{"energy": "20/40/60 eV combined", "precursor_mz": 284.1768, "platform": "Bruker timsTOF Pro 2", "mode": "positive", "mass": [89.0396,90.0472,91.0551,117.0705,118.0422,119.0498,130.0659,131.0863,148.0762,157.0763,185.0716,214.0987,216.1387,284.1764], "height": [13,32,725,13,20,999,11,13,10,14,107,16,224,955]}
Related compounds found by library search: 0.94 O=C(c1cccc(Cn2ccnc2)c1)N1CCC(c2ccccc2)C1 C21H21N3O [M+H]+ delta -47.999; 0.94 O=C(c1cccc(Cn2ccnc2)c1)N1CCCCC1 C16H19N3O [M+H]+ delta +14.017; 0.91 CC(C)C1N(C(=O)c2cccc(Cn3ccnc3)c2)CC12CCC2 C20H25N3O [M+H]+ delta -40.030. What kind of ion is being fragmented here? [M+H]+. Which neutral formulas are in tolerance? C17H21N3O (+3.7 ppm), C9H25N5O3S (+6.0 ppm), C12H27FNO3P (-6.1 ppm); 14 CHNOPSFCl formulas within 10 ppm. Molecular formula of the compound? C17H21N3O. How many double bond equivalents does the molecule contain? 9. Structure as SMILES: CC(C)C1CCN1C(=O)c1cccc(Cn2ccnc2)c1. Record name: 1-({3-[2-(propan-2-yl)azetidine-1-carbonyl]phenyl}methyl)-1H-imidazole.
